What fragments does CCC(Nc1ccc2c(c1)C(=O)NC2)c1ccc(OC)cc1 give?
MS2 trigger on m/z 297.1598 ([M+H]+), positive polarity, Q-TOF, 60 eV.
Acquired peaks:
below 5% | 106.0652 [C7H8N+] / 117.0577 [C8H7N+] / 119.0491 [C8H7O+] / 134.0732 [C9H10O+]
5-30% | 77.0386 [C6H5+] / 78.0458 [C6H6+]
above 30% of base peak | 91.0545 [C7H7+] / 121.0651 [C8H9O+]
